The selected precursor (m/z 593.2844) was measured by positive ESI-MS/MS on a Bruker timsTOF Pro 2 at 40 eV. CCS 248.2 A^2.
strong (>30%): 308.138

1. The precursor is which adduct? [2M+Na]+
2. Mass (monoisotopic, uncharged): 285.1477
3. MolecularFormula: C16H19N3O2
